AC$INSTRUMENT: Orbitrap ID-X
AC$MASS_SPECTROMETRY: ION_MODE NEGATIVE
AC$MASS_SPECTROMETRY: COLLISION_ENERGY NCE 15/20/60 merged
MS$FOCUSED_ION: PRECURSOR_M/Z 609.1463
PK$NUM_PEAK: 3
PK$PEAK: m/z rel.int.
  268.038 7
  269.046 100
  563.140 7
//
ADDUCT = [M+HCOO]-
NEUTRAL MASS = 564.1479
CANDIDATE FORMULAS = C26H28O14 (+0.3 ppm), C30H30FN2O2PS2 (+1.9 ppm), C23H31ClF5O6P (+2.5 ppm), C18H31F2N4O10PS (+2.6 ppm); 382 CHNOPSFCl formulas within 5 ppm
FORMULA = C26H28O14
FRAGMENTS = 563.140 C26H27O14-, 269.046 C15H9O5-, 268.038 C15H8O5-
GROUPS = phenol, alcohol, glycoside, benzene ring
SMILES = c1cc(O)ccc1-c1cc(=O)c2c(O)cc(OC3OC(CO)C(O)C(O)C3OC3OCC(O)(CO)C3O)cc2o1
NAME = apiin
REPORTED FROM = Petroselinum crispum, Linum salsoloides, Limonium axillare, among others
